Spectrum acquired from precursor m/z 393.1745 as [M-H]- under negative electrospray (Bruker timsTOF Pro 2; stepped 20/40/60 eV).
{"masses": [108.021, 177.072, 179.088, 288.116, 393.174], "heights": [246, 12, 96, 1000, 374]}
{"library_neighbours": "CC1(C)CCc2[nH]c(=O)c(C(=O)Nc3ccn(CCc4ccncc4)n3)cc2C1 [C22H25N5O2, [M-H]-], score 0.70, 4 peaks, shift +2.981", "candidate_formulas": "C22H23FN4O2 (+3.2 ppm), C14H24F6N4O2 (+3.6 ppm), C21H27FO6 (+6.6 ppm), C19H29F3O3S (+7.2 ppm); 96 CHNOPSFCl formulas within 10 ppm", "formula": "C22H23FN4O2", "fragments": "288.116 C15H15FN3O2-; 179.088 C11H12FO-; 108.021 C4H2N3O-", "name": "4-(4-fluorophenyl)-N-{1-[2-(pyridin-4-yl)ethyl]-1H-pyrazol-3-yl}oxane-4-carboxamide", "smiles": "O=C(Nc1ccn(CCc2ccncc2)n1)C1(c2ccc(F)cc2)CCOCC1"}
